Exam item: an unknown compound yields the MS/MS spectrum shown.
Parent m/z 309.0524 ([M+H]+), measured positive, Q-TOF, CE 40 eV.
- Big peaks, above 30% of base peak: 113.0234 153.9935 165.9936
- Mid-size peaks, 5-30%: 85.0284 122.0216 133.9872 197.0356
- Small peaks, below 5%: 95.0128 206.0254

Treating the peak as [M+H]+ leaves a neutral of 309.0524 - 1.0073 = 308.0451 Da.
Elemental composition C11H11F3N2O3S (+2.8 ppm, RDBE 6), picked from 81 formulas within 10 ppm.
Can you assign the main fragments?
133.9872 C4H2F2NS+, loss of C7H10FNO3
113.0234 C5H5O3+, loss of C6H7F3N2S
85.0284 C4H5O2+, loss of C7H7F3N2OS
Annotation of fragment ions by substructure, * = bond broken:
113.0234 *C(=O)C1CC1C(=O)O
85.0284 *C1CC1C(=O)O
Identified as C(=O)(O)C1CC1C(=O)N(C)Cc1nc(C(F)(F)F)cs1 (molecular formula C11H11F3N2O3S).
